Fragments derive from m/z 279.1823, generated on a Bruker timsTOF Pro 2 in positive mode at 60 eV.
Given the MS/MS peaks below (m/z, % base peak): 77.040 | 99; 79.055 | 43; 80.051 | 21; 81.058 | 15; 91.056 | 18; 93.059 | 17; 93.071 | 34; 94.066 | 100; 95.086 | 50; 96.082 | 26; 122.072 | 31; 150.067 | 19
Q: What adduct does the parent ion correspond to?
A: [M+H]+
Q: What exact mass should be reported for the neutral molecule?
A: 278.1743
Q: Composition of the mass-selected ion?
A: C14H23N4O2+
Q: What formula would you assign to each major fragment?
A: 150.067 C7H8N3O+; 122.072 C6H8N3+; 96.082 C6H10N+; 95.086 C7H11+; 94.066 C6H8N+; 93.071 C7H9+; 80.051 C5H6N+; 79.055 C6H7+
Q: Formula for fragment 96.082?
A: C6H10N+
Q: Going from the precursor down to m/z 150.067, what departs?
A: C7H15NO
Q: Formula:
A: C14H22N4O2
Q: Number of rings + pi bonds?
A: 6
Q: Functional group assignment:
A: amide, alcohol
Q: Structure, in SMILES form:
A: O=C(NCC1CCCCC1O)C1CCc2[nH]nnc2C1
